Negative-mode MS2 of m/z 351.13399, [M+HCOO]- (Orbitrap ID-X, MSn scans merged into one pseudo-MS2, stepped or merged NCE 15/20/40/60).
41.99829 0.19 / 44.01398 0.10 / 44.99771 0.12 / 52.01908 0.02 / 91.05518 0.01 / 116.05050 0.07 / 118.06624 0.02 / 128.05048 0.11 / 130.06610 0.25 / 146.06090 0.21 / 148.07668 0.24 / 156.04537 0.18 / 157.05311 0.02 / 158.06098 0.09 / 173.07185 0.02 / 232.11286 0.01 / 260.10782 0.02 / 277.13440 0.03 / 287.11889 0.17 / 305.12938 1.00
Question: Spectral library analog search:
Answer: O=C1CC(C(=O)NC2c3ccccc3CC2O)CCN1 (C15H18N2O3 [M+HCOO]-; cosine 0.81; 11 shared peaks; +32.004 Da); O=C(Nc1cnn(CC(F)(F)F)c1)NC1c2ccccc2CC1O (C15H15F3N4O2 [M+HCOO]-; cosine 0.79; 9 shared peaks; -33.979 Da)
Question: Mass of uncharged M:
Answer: 306.1368
Question: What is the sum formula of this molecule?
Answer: C19H18N2O2
Question: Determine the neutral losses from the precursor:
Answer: CH2O2 (formic acid from the adduct) to 305.12938
Question: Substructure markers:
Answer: 41.99829 = cyanate
Question: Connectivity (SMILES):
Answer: O=C(Cc1c[nH]c2ccccc12)NC1c2ccccc2CC1O
